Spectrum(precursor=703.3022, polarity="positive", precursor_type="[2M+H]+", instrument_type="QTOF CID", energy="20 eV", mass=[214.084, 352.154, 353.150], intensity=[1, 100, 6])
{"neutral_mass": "351.1471", "formula": "C21H21NO4", "precursor_ion": "C42H43N2O8+", "smiles": "c1(C2CCCN2C(=O)c2cc3ccccc3o2)cc(OC)ccc1OC"}
